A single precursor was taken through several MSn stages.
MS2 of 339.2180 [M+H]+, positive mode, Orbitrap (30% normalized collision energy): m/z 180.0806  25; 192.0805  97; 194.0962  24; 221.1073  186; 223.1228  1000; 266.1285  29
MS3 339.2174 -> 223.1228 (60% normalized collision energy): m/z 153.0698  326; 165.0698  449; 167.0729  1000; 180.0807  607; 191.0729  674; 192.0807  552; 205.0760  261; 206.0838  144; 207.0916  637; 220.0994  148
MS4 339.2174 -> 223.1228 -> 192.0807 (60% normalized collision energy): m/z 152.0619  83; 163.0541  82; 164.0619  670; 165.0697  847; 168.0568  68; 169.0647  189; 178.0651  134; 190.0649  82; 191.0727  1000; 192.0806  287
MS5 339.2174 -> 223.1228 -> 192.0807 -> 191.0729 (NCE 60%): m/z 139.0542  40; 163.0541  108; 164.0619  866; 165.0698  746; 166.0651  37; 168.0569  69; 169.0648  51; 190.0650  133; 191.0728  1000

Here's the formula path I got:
C20H27N4O+ -(C5H12N2O)-> C15H15N2+ -(CH5N)-> C14H10N+ -(H)-> C14H9N+
{"formula": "C20H26N4O", "class": "Quinolines and derivatives / Indoloquinolines", "smiles": "CCN(CC)C(=O)NC1C=C2c3cccc4[nH]cc(c34)CC2N(C)C1", "name": "Lisuride"}
